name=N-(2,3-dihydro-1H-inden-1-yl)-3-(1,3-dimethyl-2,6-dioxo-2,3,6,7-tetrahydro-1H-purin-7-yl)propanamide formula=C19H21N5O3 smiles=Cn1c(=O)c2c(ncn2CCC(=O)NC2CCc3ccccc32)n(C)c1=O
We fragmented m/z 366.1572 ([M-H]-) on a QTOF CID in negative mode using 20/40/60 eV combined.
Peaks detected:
HIGH [30-100%]: 179.0573 [C7H7N4O2-] | MID [5-30%]: 164.0339; 122.0353; 366.1566 [C19H20N5O3-]
Collision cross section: 192.5
